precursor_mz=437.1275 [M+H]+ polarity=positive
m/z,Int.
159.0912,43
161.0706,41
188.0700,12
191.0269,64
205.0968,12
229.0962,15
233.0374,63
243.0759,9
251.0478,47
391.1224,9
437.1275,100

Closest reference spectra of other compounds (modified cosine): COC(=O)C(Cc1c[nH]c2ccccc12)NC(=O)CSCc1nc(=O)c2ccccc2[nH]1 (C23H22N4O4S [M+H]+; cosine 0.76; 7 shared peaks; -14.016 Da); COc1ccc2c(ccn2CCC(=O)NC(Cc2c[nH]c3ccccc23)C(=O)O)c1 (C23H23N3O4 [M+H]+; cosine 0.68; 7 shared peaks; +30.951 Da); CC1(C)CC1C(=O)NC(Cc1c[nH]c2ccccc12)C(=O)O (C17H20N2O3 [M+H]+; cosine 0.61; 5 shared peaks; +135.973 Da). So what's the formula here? C22H20N4O4S. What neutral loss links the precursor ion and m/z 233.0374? C11H12N2O2. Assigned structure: O=C(CCSc1nc(=O)c2ccccc2[nH]1)NC(Cc1c[nH]c2ccccc12)C(=O)O. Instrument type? Orbitrap ID-X. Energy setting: 20% (normalized).
